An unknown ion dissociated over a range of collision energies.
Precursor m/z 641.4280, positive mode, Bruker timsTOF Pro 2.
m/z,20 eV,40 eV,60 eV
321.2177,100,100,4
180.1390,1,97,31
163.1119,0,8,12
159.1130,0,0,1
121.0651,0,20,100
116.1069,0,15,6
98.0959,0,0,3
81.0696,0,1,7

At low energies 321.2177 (C18H29N2O3+) dominates the spectrum; 121.0651 (C8H9O+) does so at high energies.
{"adduct": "[2M+H]+", "fragments": "321.2177 C18H29N2O3+; 180.1390 C11H18NO+; 163.1119 C11H15O+; 121.0651 C8H9O+; 116.1069 C6H14NO+", "formula": "C18H28N2O3", "smiles": "COc1ccc(CCC(C)NC(=O)NC2CCC(O)CC2)cc1"}
